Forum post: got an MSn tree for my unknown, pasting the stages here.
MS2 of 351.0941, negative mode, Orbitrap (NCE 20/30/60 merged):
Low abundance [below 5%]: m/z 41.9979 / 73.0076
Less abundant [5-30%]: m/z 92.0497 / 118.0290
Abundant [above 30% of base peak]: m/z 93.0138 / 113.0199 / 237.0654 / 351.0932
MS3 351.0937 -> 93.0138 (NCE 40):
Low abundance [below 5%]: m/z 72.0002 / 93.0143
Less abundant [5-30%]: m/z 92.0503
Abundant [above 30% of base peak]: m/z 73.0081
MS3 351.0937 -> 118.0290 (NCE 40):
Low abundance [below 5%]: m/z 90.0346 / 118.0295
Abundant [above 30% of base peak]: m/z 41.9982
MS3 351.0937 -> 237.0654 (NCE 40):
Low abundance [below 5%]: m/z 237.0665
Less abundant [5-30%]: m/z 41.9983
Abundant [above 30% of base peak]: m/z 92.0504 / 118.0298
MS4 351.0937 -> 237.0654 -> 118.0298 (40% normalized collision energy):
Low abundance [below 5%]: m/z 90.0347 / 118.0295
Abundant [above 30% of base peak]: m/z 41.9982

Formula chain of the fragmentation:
C20H13F2N2O2- -(C14H11FN2O2)-> C6H2F-
C20H13F2N2O2- -(C13H9F2NO)-> C7H4NO-
C20H13F2N2O2- -(C6H4F2)-> C14H9N2O2- -(C7H5NO)-> C7H4NO-
Anyone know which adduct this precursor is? [M-H]-. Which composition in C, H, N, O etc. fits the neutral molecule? C20H14F2N2O2. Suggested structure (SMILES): O=C(Nc1ccccc1)c1ccc(NC(=O)c2cc(F)ccc2F)cc1.
